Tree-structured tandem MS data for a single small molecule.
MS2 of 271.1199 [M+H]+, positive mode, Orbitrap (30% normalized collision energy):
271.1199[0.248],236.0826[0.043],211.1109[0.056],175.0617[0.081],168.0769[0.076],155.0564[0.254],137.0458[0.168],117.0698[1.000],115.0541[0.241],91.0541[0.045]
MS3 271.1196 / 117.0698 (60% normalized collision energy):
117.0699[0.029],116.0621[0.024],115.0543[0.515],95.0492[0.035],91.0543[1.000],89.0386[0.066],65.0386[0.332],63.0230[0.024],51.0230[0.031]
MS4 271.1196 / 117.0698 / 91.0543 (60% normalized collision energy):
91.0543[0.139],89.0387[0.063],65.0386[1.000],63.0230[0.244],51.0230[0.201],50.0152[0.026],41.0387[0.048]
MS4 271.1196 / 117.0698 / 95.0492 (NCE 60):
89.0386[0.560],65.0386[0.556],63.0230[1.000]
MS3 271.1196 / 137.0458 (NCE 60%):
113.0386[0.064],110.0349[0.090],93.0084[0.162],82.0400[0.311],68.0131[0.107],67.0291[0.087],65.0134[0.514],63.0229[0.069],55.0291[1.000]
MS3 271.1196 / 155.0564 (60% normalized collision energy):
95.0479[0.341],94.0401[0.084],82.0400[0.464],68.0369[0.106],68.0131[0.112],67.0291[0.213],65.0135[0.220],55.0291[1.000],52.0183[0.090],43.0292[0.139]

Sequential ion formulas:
C14H15N4O2+, minus C5H6N4O2 gives C9H9+, minus C2H2 gives C7H7+
C14H15N4O2+, minus C9H10O gives C5H5N4O+
C14H15N4O2+, minus C9H8 gives C5H7N4O2+
Question: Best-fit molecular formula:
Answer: C14H14N4O2
Question: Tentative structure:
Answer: O=C(NO)c1cnc(NC2(c3ccccc3)CC2)nc1
